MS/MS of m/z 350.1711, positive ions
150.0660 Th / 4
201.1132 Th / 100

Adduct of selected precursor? [M+H]+. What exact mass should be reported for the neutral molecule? 349.1651. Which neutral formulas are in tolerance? C9H25ClFN7O4 (-0.7 ppm), C16H29FNO2PS (-0.7 ppm), C13H27F3NO4P (+2.4 ppm), C18H19N7O (-3.7 ppm), C10H20FN9O4 (+4.6 ppm); 25 CHNOPSFCl formulas within 5 ppm. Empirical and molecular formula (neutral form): C18H19N7O. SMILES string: Cc1cn2nc(OCC3CCN(c4nccc(C#N)n4)CC3)ccc2n1. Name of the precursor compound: 2-{4-[({2-methylimidazo[1,2-b]pyridazin-6-yl}oxy)methyl]piperidin-1-yl}pyrimidine-4-carbonitrile. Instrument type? Orbitrap ID-X. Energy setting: 30% (normalized).
